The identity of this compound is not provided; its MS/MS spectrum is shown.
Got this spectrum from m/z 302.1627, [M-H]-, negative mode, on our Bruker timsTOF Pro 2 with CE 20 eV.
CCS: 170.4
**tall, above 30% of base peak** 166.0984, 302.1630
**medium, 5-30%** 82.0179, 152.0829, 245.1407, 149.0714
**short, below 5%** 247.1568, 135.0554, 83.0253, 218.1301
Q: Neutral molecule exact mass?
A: 303.1695
Q: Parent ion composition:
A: C15H20N5O2-
Q: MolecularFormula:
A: C15H21N5O2
Q: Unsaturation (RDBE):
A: 8
Q: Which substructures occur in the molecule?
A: amide; pyrazole
Q: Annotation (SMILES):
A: n1cc(CC(=O)NC2CCCC2Oc2cn[nH]c2)c(C)n1C
